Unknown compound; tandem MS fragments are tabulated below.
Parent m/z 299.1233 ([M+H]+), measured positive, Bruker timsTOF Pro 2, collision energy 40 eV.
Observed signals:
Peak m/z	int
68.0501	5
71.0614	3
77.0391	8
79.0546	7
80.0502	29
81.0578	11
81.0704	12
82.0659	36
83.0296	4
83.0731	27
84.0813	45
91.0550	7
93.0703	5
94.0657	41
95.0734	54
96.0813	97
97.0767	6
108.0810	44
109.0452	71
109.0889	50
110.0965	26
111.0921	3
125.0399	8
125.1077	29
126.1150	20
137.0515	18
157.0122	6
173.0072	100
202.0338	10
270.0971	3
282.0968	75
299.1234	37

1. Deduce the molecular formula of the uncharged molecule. C14H19FN2O2S
2. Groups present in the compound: secondary amine, sulfonamide, benzene ring, piperidine, pyrrolidine, aryl fluoride
3. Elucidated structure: Cc1ccc(F)c(S(=O)(=O)N2CCCC3CNCC32)c1
4. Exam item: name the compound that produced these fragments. (4aS,7aS)-1-(2-fluoro-5-methylbenzenesulfonyl)-octahydro-1H-pyrrolo[3,4-b]pyridine
